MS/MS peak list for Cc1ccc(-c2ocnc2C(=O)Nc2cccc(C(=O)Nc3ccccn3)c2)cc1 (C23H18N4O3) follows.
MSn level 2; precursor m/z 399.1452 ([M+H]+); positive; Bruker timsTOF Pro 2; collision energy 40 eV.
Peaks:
strong (>30%): 130.066 [C9H8N+] 158.061 [C10H8NO+] 186.056 [C11H8NO2+] 305.093 [C18H13N2O3+]
medium (5-30%): 119.049 143.049 [C10H7O+] 251.083 286.098
CCS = 203.4
